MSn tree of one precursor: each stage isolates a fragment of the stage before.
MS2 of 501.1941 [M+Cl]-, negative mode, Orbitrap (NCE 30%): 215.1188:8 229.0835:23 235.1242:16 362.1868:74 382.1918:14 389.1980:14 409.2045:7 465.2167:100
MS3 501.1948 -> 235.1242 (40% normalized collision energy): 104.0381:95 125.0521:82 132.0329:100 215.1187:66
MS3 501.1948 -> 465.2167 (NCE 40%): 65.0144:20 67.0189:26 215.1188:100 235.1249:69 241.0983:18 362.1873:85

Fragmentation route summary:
C23H27ClFN8O2- -(C7H12ClFN6O2)-> C16H15N2-
C23H27ClFN8O2- -(ClH)-> C23H26FN8O2-
Formula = C23H27FN8O2
Smiles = O=C(Nc1ccc(F)c(NC(=O)C2CCCCC2)c1)C1CCN(c2ccc3nnnn3n2)CC1
